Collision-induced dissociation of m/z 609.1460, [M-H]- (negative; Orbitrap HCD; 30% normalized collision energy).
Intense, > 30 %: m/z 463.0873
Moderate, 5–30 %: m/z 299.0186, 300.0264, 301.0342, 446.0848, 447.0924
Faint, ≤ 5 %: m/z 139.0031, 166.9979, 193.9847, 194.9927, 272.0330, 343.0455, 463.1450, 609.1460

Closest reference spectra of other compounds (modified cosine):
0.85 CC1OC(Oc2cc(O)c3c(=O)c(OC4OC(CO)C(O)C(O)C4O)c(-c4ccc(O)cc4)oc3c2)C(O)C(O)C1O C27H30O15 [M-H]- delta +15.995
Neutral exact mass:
610.1534
Possible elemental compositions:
C27H30O16 (-0.2 ppm), C25H38Cl2FN4O2PS2 (-0.3 ppm), C17H36FO20P (+1.8 ppm), C22H30ClF2N6O8P (+2.2 ppm), C20H35FN2O14S2 (+3.1 ppm); 503 CHNOPSFCl formulas within 5 ppm
Write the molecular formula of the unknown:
C27H30O16
Identify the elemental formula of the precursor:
C27H29O16-
Chemotaxonomic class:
Phenylpropanoids and polyketides / Flavonoids
How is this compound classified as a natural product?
Shikimates and Phenylpropanoids / Flavonoids / Flavonols
2D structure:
CC1OC(Oc2cc(O)c3c(=O)c(OC4OC(CO)C(O)C(O)C4O)c(-c4ccc(O)cc4)oc3c2O)C(O)C(O)C1O
Any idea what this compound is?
Sinocrassoside C1
Source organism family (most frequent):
Crassulaceae
